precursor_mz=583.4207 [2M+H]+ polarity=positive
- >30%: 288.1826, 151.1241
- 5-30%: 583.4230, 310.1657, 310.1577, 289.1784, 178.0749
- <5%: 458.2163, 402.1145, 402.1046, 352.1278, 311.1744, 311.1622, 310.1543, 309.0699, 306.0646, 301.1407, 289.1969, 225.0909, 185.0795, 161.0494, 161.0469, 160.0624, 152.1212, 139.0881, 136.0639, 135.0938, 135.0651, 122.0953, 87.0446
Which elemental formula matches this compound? C15H25N5O
Major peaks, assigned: 151.1241 C9H15N2+, 139.0881 C7H11N2O+
Determine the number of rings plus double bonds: 6
Which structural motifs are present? pyrazole
Proposed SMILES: c1(CC)nn(C)c(CC)c1CNc1nnc(C(C)(C)C)o1
MS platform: Bruker timsTOF Pro 2
Which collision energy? stepped 20/40/60 eV
CCS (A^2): 246.9
